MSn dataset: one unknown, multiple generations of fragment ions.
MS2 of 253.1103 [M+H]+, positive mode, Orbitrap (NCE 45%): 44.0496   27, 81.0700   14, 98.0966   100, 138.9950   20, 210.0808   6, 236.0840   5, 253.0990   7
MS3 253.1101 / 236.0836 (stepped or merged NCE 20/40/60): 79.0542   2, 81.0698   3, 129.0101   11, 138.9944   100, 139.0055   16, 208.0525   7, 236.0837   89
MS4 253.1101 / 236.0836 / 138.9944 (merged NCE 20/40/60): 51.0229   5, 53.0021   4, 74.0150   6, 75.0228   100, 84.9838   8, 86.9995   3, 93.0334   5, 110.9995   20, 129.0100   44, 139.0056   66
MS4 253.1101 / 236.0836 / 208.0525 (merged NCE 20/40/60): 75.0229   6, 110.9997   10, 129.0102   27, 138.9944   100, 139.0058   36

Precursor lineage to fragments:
C13H18ClN2O+, minus H3N gives C13H15ClNO+, minus C6H11N gives C7H4ClO+
C13H18ClN2O+, minus H3N gives C13H15ClNO+, minus C2H4 gives C11H11ClNO+
- what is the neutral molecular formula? C13H17ClN2O
- Deduced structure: O=C(NC1CCCNCC1)c1cccc(Cl)c1
